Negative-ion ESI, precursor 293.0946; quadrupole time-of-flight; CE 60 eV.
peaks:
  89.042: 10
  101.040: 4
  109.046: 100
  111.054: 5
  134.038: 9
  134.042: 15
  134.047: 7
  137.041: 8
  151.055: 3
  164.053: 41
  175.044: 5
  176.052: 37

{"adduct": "[M-H]-", "candidate_formulas": "C15H19O4P (-0.7 ppm), C14H15FN2O4 (+1.0 ppm), C17H14F4 (-4.4 ppm), C14H15F5O (-8.3 ppm); 38 CHNOPSFCl formulas within 10 ppm", "formula": "C14H15FN2O4", "fragments": "176.052 C10H7FNO-, 164.053 C9H7FNO-, 109.046 C7H6F-", "groups": "carboxylic acid, amide, benzene ring, piperazine, aryl fluoride", "smiles": "Cc1cc(C(=O)N2CCN(C(=O)C(=O)O)CC2)ccc1F", "name": "2-[4-(4-fluoro-3-methylbenzoyl)piperazin-1-yl]-2-oxoacetic acid"}
